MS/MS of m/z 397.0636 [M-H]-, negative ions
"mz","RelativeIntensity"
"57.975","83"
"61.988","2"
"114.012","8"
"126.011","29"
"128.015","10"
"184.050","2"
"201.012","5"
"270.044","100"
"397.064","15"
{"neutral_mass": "398.0717", "formula": "C18H15ClN6OS", "precursor_ion": "C18H14ClN6OS-", "smiles": "Cc1nnc(SCc2nc3ccccc3c(=O)n2-c2ccccc2Cl)n1N", "instrument": "Orbitrap ID-X", "collision_energy": "NCE 20"}
